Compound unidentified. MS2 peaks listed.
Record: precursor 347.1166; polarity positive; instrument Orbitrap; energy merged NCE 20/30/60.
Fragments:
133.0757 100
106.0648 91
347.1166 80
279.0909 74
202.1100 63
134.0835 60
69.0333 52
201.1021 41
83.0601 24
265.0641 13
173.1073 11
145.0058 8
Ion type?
[M+H]+
Best-fit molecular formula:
C16H18N4O3S
SMILES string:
Cn1cc(S(=O)(=O)Nc2ccc3c(c2)N(C(=O)C2CC2)CC3)cn1
